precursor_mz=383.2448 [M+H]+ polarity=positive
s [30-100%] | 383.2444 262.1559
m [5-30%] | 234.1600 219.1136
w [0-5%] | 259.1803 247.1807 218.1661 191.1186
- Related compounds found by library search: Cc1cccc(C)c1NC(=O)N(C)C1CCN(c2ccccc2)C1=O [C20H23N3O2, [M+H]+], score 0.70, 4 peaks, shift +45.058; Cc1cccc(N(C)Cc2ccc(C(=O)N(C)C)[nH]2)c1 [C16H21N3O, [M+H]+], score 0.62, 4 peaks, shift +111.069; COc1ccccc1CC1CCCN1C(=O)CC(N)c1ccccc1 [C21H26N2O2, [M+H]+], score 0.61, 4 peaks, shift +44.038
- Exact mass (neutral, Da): 382.2369
- What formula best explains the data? C22H30N4O2
- Determine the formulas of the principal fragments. 262.1559 C14H20N3O2+, 234.1600 C13H20N3O+, 219.1136 C12H15N2O2+
- Structure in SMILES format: C(NC(=O)C1(C#N)CCCNC1)C1(C(=O)Nc2ccc(C)c(C)c2)CCCC1
- Identity: 3-cyano-N-({1-[(3,4-dimethylphenyl)carbamoyl]cyclopentyl}methyl)piperidine-3-carboxamide
- Instrument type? Bruker timsTOF Pro 2
- Collision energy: 20 eV
- Collision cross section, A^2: 190.1
